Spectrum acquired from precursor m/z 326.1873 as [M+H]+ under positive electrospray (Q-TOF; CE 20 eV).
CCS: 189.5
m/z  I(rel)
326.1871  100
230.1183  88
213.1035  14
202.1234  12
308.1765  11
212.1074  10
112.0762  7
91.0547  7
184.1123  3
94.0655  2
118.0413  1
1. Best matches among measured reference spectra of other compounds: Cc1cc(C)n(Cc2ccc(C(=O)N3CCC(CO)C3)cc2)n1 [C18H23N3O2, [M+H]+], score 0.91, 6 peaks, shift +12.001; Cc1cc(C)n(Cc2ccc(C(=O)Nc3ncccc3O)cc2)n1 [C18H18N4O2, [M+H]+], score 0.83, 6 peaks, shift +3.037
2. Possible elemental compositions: C10H25FN7O2P (+2.7 ppm), C19H23N3O2 (+3.1 ppm), C11H27N5O4S (+5.1 ppm); 27 CHNOPSFCl formulas within 10 ppm
3. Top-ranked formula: C19H23N3O2
4. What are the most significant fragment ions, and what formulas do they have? 230.1183 C14H16NO2+, 213.1035 C13H13N2O+, 202.1234 C13H16NO+
5. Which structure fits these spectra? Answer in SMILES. Cc1cc(C)n(Cc2ccc(C(=O)N3CC(O)C4(CC4)C3)cc2)n1
